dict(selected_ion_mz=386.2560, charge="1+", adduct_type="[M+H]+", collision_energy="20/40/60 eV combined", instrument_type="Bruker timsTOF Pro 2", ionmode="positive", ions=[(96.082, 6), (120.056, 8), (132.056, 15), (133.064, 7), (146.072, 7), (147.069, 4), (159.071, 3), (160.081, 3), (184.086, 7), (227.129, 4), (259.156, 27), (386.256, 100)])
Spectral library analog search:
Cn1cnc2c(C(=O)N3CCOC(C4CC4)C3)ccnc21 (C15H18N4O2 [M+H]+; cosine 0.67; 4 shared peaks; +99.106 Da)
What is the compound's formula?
C21H31N5O2
Write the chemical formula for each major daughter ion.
259.156 C14H19N4O+; 227.129 C13H15N4+; 184.086 C11H10N3+; 132.056 C7H6N3+; 96.082 C6H10N+
Top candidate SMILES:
COCC1CCN(c2nc3cccnc3nc2N2CCC(COC)CC2)CC1
